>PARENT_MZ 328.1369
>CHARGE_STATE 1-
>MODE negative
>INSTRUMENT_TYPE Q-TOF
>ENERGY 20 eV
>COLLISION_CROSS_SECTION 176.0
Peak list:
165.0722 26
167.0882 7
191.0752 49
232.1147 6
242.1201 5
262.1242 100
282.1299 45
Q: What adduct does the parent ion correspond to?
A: [M+HCOO]-
Q: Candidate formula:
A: C15H19F2NO2
Q: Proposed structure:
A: CCCC(NC(=O)C1CCOC1)c1ccc(F)cc1F
